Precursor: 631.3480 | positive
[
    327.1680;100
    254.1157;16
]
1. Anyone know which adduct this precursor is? [2M+Na]+
2. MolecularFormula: C17H24N2O3
3. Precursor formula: C34H48N4NaO6+
4. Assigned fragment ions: 327.1680 C17H24N2NaO3+, 254.1157 C14H17NNaO2+
5. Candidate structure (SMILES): CNC(=O)CC1(O)CCCN(C(=O)c2cccc(C)c2C)C1
6. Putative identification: 2-[1-(2,3-dimethylbenzoyl)-3-hydroxypiperidin-3-yl]-N-methylacetamide
7. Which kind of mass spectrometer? Bruker timsTOF Pro 2
8. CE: 60 eV
9. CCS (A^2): 245.7
